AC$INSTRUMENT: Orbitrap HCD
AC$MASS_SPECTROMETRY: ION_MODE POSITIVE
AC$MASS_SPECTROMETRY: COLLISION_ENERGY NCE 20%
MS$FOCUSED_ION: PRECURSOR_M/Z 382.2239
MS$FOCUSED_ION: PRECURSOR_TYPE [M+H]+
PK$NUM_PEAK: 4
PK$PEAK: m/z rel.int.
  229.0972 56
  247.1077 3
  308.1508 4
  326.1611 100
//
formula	C21H27N5O2
smiles	CCCOc1cn(-c2ccccc2)nc1C(=O)Nc1cc(C)nn1C(C)(C)C
